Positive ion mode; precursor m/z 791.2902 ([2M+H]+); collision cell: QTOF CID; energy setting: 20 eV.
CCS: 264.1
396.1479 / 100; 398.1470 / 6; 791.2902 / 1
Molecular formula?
C22H22ClN3O2
